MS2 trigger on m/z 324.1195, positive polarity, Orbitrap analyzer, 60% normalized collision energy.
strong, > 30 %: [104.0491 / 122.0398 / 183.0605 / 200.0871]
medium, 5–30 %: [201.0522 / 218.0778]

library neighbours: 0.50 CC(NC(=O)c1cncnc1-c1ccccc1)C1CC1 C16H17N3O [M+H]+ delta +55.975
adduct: [M+H]+
neutral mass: 323.1122
formula: C20H15F2NO
fragments: 218.0778 C13H10F2N+; 200.0871 C13H11FN+; 183.0605 C13H8F+; 122.0398 C7H5FN+; 104.0491 C7H6N+
smiles: c1cc(F)ccc1C(C(N)=O)(c1ccccc1)c1ccc(F)cc1
name: Senicapoc
